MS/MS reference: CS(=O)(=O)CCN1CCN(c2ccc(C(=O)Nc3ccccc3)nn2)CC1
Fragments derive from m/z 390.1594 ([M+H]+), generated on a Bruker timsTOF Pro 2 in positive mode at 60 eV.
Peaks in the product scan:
77.0402  41 (C6H5+) / 92.0506  100 (C6H6N+) / 119.0615  19 (C7H7N2+) / 120.0477  84 (C4H10NOS+) / 122.0726  44 (C6H8N3+) / 133.0771  47 (C8H9N2+) / 134.0841  32 (C8H10N2+) / 148.0876  18 (C8H10N3+) / 161.0731  19 (C6H13N2OS+) / 161.1086  21 / 241.1095  48 (C13H13N4O+) / 267.1249  34 (C15H15N4O+)
Collision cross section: 193.0
